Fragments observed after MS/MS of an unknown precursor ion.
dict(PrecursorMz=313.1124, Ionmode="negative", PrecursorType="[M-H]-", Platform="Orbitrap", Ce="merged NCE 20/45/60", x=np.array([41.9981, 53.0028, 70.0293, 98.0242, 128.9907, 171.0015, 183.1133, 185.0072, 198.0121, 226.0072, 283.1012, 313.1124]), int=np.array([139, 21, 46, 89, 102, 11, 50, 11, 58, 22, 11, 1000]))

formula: C15H20ClFN2O2
smiles: O=C(NC(CO)CN1CCCCC1)c1cc(F)cc(Cl)c1
